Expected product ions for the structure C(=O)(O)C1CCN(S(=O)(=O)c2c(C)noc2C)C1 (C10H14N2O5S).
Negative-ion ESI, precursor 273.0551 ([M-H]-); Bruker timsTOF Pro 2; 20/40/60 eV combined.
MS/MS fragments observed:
229.065 ... 100.0 = C9H13N2O3S-
273.055 ... 7.4 = C10H13N2O5S-
134.029 ... 7.1 = C4H8NO2S-
96.045 ... 6.4 = C5H6NO-
160.007 ... 3.9 = C5H6NO3S-
63.963 ... 2.6 = O2S-
64.971 ... 2.5 = HO2S-
175.018 ... 2.2 = C5H7N2O3S-
Ion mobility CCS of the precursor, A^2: 155.1
